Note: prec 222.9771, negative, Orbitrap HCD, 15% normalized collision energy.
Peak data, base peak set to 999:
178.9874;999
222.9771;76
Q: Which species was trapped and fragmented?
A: [M-H]-
Q: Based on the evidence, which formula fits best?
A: C8H4ClF3O2
Q: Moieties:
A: carboxylic acid, benzene ring, trifluoromethyl, aryl chloride
Q: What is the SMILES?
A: O=C(O)c1ccc(Cl)cc1C(F)(F)F
